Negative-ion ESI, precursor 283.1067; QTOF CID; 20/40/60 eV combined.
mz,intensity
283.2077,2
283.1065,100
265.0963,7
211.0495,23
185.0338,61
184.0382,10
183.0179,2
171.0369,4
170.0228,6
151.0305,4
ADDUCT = [M-H]-
FORMULA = C14H15F3N2O
SMILES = N#Cc1ccc(NC2CCC(O)CC2)cc1C(F)(F)F
